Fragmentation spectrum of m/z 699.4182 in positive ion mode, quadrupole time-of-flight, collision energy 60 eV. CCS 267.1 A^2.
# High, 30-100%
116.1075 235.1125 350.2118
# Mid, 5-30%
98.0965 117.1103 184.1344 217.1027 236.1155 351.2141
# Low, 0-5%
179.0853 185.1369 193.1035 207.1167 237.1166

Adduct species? [2M+H]+
How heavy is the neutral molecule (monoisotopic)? 349.2042
Formula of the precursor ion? C46H55N2O4+
Assign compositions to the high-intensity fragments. 350.2118 C23H28NO2+; 235.1125 C17H15O+; 184.1344 C10H18NO2+; 116.1075 C6H14NO+; 98.0965 C6H12N+
Composition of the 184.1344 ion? C10H18NO2+
What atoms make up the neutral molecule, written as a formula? C23H27NO2
What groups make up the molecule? amide, alcohol, benzene ring, piperidine
Deduced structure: O=C(CCCc1ccc2c(c1)-c1ccccc1C2)N1CCC(CO)CC1
